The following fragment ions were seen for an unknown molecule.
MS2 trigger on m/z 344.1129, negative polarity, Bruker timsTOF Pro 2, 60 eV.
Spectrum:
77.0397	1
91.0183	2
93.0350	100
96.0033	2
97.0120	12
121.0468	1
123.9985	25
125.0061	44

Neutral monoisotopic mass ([M-H]-): 344.1129 + 1.0073 = 345.1202 Da
Formula: C19H20FNO2S, +0.9 ppm, RDBE 10 (one of 68 candidates at 10 ppm).
Major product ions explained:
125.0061 C6H5OS-, loss of C13H14FNO
123.9985 C6H4OS-, loss of C13H15FNO
97.0120 C5H5S-, loss of C14H14FNO2
93.0350 C6H5O-, loss of C13H14FNOS
Fragment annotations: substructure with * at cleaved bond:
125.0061 *S(=O)c1ccccc1
123.9985 *S(=O)c1ccccc1
Confirmed: O=C(NCCS(=O)c1ccccc1)C1(c2cccc(F)c2)CCC1 (C19H20FNO2S).
